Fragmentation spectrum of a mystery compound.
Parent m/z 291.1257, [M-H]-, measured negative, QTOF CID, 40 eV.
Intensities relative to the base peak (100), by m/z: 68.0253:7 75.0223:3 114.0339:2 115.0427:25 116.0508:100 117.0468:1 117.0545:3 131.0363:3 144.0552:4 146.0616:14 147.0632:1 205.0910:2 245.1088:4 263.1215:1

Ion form [M-H]-; neutral M computed as 291.1257 + 1.0073 = 292.1330.
Entry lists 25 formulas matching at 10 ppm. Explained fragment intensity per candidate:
C17H16N4O +1.9 ppm, 92%
C14H17FN4O2 -2.0 ppm, 94%
C15H21N2O2P -3.7 ppm, 86%
C14H20N4OS -9.6 ppm, 89%
Candidate C17H16N4O preferred (+1.9 ppm, RDBE 12); candidates such as C14H17FN4O2 achieve the same coverage only with more heteroatom kinds.
Which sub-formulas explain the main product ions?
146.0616 C9H8NO-, loss of C8H7N3
144.0552 C8H6N3-, loss of C9H9NO
116.0508 C8H6N-, loss of C9H9N3O
115.0427 C8H5N-, loss of C9H10N3O
75.0223 C6H3-, loss of C11H12N4O
68.0253 C2H2N3-, loss of C15H13NO
Fragmentation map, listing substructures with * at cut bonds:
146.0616 *C(=O)Nc1cc(C)ccc1C
144.0552 *c1cccc(-n2ccnn2)c1
75.0223 *c1cccc(*)c1
68.0253 *n1ccnn1
These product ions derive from Cc1ccc(C)c(NC(=O)c2cccc(-n3ccnn3)c2)c1, molecular formula C17H16N4O.
